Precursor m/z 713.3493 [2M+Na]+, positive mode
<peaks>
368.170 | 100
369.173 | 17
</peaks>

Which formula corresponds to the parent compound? C17H23N5O3. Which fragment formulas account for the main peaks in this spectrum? 368.170 C17H23N5NaO3+. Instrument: Bruker timsTOF Pro 2. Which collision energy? 40 eV. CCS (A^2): 272.2.
